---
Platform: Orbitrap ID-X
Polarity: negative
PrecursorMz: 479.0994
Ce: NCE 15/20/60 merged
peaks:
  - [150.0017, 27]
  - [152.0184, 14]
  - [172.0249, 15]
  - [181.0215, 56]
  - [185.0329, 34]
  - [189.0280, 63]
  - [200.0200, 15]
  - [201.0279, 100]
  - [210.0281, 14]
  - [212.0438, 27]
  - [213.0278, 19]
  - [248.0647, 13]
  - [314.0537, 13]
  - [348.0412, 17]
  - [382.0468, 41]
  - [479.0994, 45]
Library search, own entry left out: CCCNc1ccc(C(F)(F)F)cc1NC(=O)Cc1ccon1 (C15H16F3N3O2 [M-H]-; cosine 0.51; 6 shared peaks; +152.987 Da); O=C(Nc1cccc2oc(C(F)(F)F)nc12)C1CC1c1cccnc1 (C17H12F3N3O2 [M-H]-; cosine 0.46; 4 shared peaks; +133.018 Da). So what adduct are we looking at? [M-H]-. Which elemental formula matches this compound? C21H19F3N4O4S. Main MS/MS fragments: 201.0279 C8H4F3N2O-, 189.0280 C7H4F3N2O-, 185.0329 C8H4F3N2-. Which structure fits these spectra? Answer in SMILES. c1(CSc2ccccc2C(=O)NCCNc2ccc(C(F)(F)F)cc2[N+](=O)[O-])cc(C)no1.
